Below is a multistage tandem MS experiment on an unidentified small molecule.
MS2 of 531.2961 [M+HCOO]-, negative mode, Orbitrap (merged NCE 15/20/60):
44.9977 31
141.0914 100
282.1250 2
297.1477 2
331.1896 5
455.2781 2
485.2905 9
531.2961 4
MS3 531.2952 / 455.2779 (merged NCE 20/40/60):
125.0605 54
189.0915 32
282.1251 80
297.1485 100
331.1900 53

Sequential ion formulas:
C30H43O8-, minus C2H4O3 gives C28H39O5-
formula	C29H42O6
class	Lipids and lipid-like molecules > Steroids and steroid derivatives > Pregnane steroids
name	Hydrocortisone cypionate
smiles	CC12CCC(=O)C=C1CCC1C2C(O)CC2(C)C1CCC2(O)C(=O)COC(=O)CCC1CCCC1
